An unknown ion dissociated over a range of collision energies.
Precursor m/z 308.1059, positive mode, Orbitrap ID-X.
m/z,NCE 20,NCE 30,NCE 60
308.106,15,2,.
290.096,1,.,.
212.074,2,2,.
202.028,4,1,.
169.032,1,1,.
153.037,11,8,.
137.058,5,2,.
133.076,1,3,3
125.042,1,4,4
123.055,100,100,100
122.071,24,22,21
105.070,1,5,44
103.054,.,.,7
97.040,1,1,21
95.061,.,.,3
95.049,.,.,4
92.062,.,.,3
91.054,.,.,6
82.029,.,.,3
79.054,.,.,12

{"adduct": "[M+H]+", "fragments": "153.037 C8H9OS+; 123.055 C6H7N2O+; 122.071 C6H8N3+; 105.070 C8H9+; 97.040 C4H5N2O+", "formula": "C14H17N3O3S", "smiles": "Cc1ccc(C)c(S(=O)(=O)NCCn2ncccc2=O)c1"}
